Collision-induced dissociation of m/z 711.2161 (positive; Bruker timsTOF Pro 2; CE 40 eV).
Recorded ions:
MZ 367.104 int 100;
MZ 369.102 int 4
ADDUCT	[2M+Na]+
FORMULA	C15H21ClN2O5
